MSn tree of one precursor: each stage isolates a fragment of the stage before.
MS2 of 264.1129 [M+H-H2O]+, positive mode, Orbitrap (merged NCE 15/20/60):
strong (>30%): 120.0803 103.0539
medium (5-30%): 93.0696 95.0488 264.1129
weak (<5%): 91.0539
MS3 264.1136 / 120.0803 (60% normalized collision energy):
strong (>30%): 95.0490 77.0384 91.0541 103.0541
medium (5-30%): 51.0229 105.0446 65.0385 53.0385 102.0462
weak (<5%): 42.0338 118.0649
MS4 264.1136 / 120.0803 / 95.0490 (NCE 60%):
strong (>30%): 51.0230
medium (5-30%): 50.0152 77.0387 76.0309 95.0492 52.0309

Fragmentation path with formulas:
C16H14N3O+, minus C8H4N2O gives C8H10N+
formula	C16H15N3O2
smiles	N#Cc1ccc(NC(=O)NCC(O)c2ccccc2)cc1
